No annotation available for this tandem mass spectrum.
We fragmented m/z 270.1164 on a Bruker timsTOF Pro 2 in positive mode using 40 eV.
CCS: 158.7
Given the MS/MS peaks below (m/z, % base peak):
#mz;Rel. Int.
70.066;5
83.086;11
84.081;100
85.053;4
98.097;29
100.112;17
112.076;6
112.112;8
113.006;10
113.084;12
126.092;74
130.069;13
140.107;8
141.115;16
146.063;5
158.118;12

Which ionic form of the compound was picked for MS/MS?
[M+H]+
Monoisotopic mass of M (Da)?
269.1086
Fragment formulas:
141.115 C8H15NO+, 126.092 C7H12NO+, 100.112 C6H14N+, 98.097 C6H12N+, 84.081 C5H10N+
Name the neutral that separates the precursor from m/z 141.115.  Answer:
C5H5O2S
Which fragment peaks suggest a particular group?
84.081 = tetrahydropyridinium (piperidine type)
What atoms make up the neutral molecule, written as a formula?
C13H19NO3S
Functional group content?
amide, piperidine, furan
SMILES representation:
Cc1occc1S(=O)CC(=O)N1CCC(C)CC1
